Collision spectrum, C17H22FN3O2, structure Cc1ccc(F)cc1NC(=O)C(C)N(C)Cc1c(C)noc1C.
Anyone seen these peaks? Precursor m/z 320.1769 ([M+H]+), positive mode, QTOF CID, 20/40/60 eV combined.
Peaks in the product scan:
68.0496 408
110.0605 999
211.1244 261
320.1766 20
